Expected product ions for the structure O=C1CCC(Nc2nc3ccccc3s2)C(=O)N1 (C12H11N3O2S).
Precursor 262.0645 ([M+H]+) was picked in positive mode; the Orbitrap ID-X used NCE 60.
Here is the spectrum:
56.0495 = 3% (C3H6N+) | 80.0494 = 13% | 84.0443 = 10% (C4H6NO+) | 109.0106 = 8% | 124.0215 = 25% | 130.0651 = 4% | 136.0215 = 5% (C7H6NS+) | 148.0215 = 3% (C8H6NS+) | 149.0293 = 19% | 150.0246 = 10% (C7H6N2S+) | 151.0323 = 43% (C7H7N2S+) | 162.0372 = 27% (C9H8NS+) | 175.0325 = 2% (C9H7N2S+) | 189.0480 = 100% (C10H9N2S+)
